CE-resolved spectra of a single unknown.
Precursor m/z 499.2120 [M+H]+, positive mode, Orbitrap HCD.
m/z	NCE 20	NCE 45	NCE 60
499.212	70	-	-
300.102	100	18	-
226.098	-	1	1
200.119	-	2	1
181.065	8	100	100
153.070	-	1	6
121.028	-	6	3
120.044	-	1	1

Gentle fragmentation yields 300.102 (C20H14NO2+) as the main ion, while stronger fragmentation makes 181.065 (C13H9O+) the main ion.
1. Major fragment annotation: 300.102 C20H14NO2+, 181.065 C13H9O+
2. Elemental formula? C32H26N4O2
3. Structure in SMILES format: Cc1nc2c([nH]1)CCN(C(=O)c1ccc(NC(=O)c3ccccc3-c3ccccc3)cc1)c1ccccc1-2
4. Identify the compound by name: Conivaptan
